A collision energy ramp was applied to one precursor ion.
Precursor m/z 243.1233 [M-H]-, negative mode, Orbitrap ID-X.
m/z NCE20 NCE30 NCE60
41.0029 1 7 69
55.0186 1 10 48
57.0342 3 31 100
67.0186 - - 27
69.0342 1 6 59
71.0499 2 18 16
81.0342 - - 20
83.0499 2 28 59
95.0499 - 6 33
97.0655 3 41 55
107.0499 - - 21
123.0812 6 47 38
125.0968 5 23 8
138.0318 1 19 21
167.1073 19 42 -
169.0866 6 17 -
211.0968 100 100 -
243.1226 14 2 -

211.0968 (C11H15O4-) is most intense at low collision energy but is overtaken by 57.0342 (C3H5O-) at high collision energy.
{"formula": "C12H20O5", "np_class": "Fatty acids > Fatty Acids and Conjugates", "name": "8-hydroxy-3-methoxycarbonyl-2-methylidenenonanoic acid", "smiles": "C=C(C(=O)O)C(CCCCC(C)O)C(=O)OC"}
